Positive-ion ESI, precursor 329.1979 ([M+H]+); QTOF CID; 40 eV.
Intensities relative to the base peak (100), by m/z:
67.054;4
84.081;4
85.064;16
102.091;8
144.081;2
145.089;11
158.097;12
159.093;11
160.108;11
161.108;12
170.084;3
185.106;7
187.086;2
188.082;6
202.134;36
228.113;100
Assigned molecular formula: C18H24N4O2. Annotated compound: 3-[1-(3,5-dimethylphenyl)-5-methyl-1H-pyrazol-3-yl]-1-[(oxolan-2-yl)methyl]urea. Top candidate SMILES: Cc1cc(C)cc(-n2nc(NC(=O)NCC3CCCO3)cc2C)c1.
